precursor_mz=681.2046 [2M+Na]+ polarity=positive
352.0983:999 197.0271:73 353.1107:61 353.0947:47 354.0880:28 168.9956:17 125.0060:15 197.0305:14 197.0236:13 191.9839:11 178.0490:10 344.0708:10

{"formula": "C18H19NO3S", "smiles": "CCS(=O)(=O)c1ccccc1C(=O)Nc1ccc2c(c1)CCC2", "instrument": "Bruker timsTOF Pro 2", "collision_energy": "60 eV", "ccs": "250.9"}
